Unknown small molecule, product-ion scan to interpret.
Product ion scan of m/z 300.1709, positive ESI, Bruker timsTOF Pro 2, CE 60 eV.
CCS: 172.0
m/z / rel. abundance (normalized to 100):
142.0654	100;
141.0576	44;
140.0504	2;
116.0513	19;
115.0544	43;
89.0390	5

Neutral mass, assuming [M+H]+: 300.1709 - 1.0073 = 299.1636 Da.
Of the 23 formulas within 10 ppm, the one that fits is C17H21N3O2 (+0.8 ppm, RDBE 9).
Which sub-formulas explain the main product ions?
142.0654 C10H8N+, loss of C7H14N2O2
141.0576 C10H7N+, loss of C7H15N2O2
Fragmentation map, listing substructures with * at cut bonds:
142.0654 *Cc1ccc2ncccc2c1
141.0576 *Cc1ccc2ncccc2c1
Our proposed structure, COCC1(C(N)=O)CCCN1Cc1ccc2ncccc2c1, matches the formula C17H21N3O2.
